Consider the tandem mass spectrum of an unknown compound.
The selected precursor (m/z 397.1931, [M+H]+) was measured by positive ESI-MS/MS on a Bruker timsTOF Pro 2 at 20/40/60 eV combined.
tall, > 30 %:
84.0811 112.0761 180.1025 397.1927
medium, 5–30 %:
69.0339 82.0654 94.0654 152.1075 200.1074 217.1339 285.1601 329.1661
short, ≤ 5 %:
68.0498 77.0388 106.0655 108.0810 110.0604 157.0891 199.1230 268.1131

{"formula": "C23H25FN2O3", "smiles": "O=C(Nc1cccc(COc2cccc(F)c2)c1)C1CCN(C(=O)C2CC2)CC1"}
